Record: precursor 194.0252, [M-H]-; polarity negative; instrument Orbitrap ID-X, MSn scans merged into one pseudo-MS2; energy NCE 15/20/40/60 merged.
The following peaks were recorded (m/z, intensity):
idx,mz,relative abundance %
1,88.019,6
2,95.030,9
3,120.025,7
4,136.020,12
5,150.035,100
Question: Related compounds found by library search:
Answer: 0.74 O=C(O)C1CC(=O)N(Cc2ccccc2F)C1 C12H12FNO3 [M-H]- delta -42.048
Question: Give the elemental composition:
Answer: C9H6FNO3
Question: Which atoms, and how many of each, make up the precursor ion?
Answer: C9H5FNO3-
Question: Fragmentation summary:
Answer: 150.035 C8H5FNO-, 120.025 C7H3FN-, 88.019 C6H2N-
Question: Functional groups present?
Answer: carboxylic acid, benzene ring, aryl fluoride
Question: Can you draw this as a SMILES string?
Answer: O=C(O)Cc1noc2ccc(F)cc12
